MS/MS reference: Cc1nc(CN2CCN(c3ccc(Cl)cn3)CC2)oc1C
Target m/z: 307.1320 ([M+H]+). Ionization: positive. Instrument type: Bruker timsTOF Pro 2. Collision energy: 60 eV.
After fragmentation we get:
MZ  Rel. Int.  Annotation
110.061  279  C6H8NO+
111.996  1000  C5H3ClN+
139.007  134  C6H4ClN2+
153.022  262  C7H6ClN2+
155.038  655  C7H8ClN2+
166.030  132
180.033  138  C8H7ClN3+
181.054  619  C9H10ClN2+
Ion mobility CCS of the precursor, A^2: 174.2
